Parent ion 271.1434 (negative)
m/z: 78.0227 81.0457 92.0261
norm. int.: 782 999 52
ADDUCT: [M-H]-
CANDIDATE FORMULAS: C14H19F3N2 (+2.4 ppm), C12H16N8 (+3.2 ppm), C11H21ClN6 (-3.5 ppm), C8H22ClFN6O (-7.7 ppm), C9H20N8S (-9.1 ppm); 13 CHNOPSFCl formulas within 10 ppm
FORMULA: C12H16N8
PRECURSOR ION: C12H15N8-
GROUPS: pyrazole
SMILES: Cc1cnn(C(C)C(C)Nc2ccc3nnnn3n2)c1
NAME: N-[3-(4-methyl-1H-pyrazol-1-yl)butan-2-yl]-[1,2,3,4]tetrazolo[1,5-b]pyridazin-6-amine
INSTRUMENT: Bruker timsTOF Pro 2
COLLISION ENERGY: 40 eV
CCS: 166.6
